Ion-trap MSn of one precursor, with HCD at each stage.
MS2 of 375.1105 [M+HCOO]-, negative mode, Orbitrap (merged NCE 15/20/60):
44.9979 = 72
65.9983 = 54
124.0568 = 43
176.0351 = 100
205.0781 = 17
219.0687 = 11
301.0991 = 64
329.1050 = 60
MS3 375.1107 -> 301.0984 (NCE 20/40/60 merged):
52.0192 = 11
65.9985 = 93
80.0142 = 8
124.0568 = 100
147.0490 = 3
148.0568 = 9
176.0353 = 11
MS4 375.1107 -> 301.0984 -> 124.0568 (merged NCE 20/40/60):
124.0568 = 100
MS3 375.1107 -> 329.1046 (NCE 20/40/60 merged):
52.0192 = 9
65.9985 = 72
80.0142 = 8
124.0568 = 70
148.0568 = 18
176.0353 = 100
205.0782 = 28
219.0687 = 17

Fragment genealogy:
C17H16FN4O5- -(CH2O2)-> C16H14FN4O3-
1. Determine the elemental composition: C16H15FN4O3
2. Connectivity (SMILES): Cc1c(F)cccc1NC(=O)c1cn(CC(O)c2ccco2)nn1
